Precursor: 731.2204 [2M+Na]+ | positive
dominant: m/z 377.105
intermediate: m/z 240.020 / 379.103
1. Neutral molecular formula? C18H18N4O2S
2. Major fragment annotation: 240.020 C10H7N3NaOS+
3. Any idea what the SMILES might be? O=C(NCc1nnc(-c2ccccc2)s1)N1CCCC1c1ccco1
4. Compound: 2-(furan-2-yl)-N-[(5-phenyl-1,3,4-thiadiazol-2-yl)methyl]pyrrolidine-1-carboxamide
5. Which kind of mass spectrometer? Bruker timsTOF Pro 2
6. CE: stepped 20/40/60 eV
7. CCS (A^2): 258.4
